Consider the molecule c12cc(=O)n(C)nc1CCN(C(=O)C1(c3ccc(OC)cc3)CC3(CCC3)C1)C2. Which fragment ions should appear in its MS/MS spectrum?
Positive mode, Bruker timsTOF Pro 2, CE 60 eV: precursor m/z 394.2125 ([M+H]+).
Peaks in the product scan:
LARGE, > 30 % | 164.082 [C8H10N3O+] / 121.065 [C8H9O+] / 133.065 [C9H9O+] / 159.081 [C11H11O+] / 144.058 [C8H6N3+] / 163.075 [C10H11O2+] / 91.054 [C7H7+] / 158.073 [C9H8N3+]
MEDIUM, 5–30 % | 145.064 [C10H9O+] / 137.071 [C7H9N2O+] / 135.080 [C9H11O+] / 173.097 [C12H13O+] / 77.039 [C6H5+] / 129.070 [C10H9+] / 147.080 [C10H11O+]
